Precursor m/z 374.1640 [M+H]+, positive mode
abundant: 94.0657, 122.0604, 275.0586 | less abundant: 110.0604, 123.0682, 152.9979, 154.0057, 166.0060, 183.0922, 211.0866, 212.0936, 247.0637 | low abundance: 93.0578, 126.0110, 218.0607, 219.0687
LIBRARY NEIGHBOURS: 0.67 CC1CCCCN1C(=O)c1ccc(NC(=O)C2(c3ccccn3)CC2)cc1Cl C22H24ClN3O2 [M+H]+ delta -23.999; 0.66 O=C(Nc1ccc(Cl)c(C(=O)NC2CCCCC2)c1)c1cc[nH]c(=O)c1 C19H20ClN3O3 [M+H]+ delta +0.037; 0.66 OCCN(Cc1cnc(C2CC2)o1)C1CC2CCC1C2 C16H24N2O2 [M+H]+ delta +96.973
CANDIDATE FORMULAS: C13H23F4N5OS (+2.1 ppm), C20H24ClN3O2 (+2.7 ppm), C10H21F6N5O3 (+5.0 ppm); 74 CHNOPSFCl formulas within 10 ppm
FORMULA: C20H24ClN3O2
FRAGMENTS: 275.0586 C14H12ClN2O2+, 247.0637 C13H12ClN2O+, 211.0866 C13H11N2O+, 183.0922 C12H11N2+, 154.0057 C7H5ClNO+, 122.0604 C7H8NO+, 110.0604 C6H8NO+, 94.0657 C6H8N+
GROUPS: amide, aniline nitrogen, benzene ring, pyridine, piperidine, aryl chloride
SMILES: CC1CCCCN1C(=O)c1ccc(NCc2ccn(C)c(=O)c2)cc1Cl
INSTRUMENT: Bruker timsTOF Pro 2
COLLISION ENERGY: 60 eV
CCS: 181.0
